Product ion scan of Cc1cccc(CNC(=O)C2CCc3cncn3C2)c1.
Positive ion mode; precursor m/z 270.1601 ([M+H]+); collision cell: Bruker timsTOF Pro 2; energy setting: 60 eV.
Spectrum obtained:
(121.0765 13) [C7H9N2+] (109.0763 6) [C6H9N2+] (105.0704 100) [C8H9+] (103.0548 28) [C8H7+] (94.0654 5) [C6H8N+] (81.0451 17) [C4H5N2+]
(79.0546 37) [C6H7+] (77.0390 50) [C6H5+]
Ion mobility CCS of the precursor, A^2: 168.9
